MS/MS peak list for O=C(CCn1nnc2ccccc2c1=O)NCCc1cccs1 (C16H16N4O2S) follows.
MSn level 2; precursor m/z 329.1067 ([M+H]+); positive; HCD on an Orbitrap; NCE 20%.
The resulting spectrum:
111.026 100
130.065 5
146.060 13
148.076 5
174.055 4
181.079 4
182.063 52
213.037 3
